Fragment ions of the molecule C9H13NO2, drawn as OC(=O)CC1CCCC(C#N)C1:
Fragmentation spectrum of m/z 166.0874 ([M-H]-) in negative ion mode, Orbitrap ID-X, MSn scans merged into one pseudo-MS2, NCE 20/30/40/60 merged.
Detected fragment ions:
strong (>30%): 122.0972 166.0870
medium (5-30%): 92.0503 118.0660 120.0816
weak (<5%): 41.9981
